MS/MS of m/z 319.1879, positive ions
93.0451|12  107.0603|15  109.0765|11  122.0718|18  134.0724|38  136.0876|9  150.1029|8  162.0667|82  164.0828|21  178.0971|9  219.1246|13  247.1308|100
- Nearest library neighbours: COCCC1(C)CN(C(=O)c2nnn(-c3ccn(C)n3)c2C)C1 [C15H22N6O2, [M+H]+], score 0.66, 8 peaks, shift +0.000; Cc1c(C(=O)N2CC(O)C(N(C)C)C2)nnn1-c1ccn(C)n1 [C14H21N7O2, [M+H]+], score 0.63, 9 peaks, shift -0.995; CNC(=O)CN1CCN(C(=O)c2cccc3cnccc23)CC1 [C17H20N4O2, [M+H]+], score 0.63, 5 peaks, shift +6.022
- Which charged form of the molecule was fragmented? [M+H]+
- Molecular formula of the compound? C15H22N6O2
- formula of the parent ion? C15H23N6O2+
- Inferred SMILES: Cc1c(C(=O)N2CC(C)OCC2(C)C)nnn1-c1ccn(C)n1
- Instrument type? Bruker timsTOF Pro 2
- Collision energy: stepped 20/40/60 eV
- CCS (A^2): 257.2
